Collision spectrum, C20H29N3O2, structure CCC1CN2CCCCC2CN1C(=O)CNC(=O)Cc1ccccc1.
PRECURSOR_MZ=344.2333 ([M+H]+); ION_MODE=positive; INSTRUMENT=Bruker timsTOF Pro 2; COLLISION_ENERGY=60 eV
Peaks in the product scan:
81.071		6 = C6H9+;
82.066		5 = C5H8N+;
84.082		17 = C5H10N+;
91.055		100 = C7H7+;
96.081		7 = C6H10N+;
98.098		37 = C6H12N+;
110.097		25 = C7H12N+;
120.082		8 = C8H10N+;
138.116		23 = C8H14N2+;
138.128		5 = C9H16N+;
152.143		35 = C10H18N+;
167.155		58 = C10H19N2+;
169.171		78 = C10H21N2+
Collision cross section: 182.8
